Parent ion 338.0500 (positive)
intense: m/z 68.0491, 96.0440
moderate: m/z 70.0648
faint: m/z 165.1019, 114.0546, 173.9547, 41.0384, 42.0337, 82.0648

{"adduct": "[M+H]+", "formula": "C14H16BrN3O2", "precursor_ion": "C14H17BrN3O2+", "fragments": "96.0440 C5H6NO+, 70.0648 C4H8N+, 68.0491 C4H6N+", "smiles": "Cc1nc(CN2CCC(Oc3ccncc3Br)C2)co1", "instrument": "Orbitrap ID-X", "collision_energy": "60% (normalized)"}
